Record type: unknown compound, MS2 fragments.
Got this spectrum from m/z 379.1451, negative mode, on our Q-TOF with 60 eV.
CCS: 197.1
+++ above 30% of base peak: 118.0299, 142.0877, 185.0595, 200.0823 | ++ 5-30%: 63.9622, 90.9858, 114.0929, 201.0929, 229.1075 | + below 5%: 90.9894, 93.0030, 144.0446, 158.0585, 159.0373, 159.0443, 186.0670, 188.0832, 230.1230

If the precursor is [M-H]-, then M = 379.1451 + 1.0073 = 380.1524 Da.
Q: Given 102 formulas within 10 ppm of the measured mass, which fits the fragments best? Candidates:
C17H21F5N2O2 +0.2 ppm, 91%
C16H22FN6O2P -0.6 ppm, 93%
C17H24N4O4S +1.4 ppm, 100%
C15H29N2O5PS -2.9 ppm, 96%
C15H26FN2O6P +3.0 ppm, 92%
The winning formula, C17H24N4O4S, shows a +1.4 ppm deviation and RDBE 8.
Diagnostic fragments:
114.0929 C6H12NO-, loss of C11H11N3O3S
93.0030 C2H5O2S-, loss of C15H18N4O2
90.9858 C2H3O2S-, loss of C15H20N4O2
63.9622 O2S-, loss of C17H23N4O2
Cleaved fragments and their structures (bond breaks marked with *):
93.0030 *C(C)S(*)(=O)=O
90.9858 *C(C)S(*)(=O)=O
Confirmed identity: N-tert-butyl-2-{[5-(4-methoxyphenyl)-4-methyl-4H-1,2,4-triazol-3-yl]sulfonyl}propanamide, C17H24N4O4S, c1(S(=O)(=O)C(C)C(=O)NC(C)(C)C)nnc(-c2ccc(OC)cc2)n1C
